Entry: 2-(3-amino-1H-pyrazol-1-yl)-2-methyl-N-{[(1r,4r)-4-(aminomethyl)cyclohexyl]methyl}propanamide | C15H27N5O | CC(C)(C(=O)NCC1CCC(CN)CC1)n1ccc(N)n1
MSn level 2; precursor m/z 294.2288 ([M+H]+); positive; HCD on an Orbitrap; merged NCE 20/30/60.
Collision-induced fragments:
**STRONG [> 30 %]** 294.2294 [C15H28N5O+] / 183.1860 [C11H23N2+] / 124.0870 [C6H10N3+] / 84.0555 [C3H6N3+]
**MEDIUM [5–30 %]** 211.1810 [C12H23N2O+] / 194.1543 [C12H20NO+] / 67.0540 [C5H7+] / 58.0649 [C3H8N+]
